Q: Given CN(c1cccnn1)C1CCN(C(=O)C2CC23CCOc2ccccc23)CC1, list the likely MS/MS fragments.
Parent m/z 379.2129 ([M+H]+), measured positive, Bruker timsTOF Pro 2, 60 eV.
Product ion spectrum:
91.0547, 0.25 <C7H7+>
110.0719, 0.53 <C5H8N3+>
115.0550, 0.64 <C9H7+>
129.0704, 0.14 <C10H9+>
131.0500, 0.29 <C9H7O+>
131.0864, 0.43 <C10H11+>
141.0709, 1.00 <C11H9+>
144.0579, 0.78 <C8H6N3+>
159.0816, 0.45 <C11H11O+>
168.0578, 0.14
169.0662, 0.55 <C12H9O+>
187.0762, 0.44 <C12H11O2+>
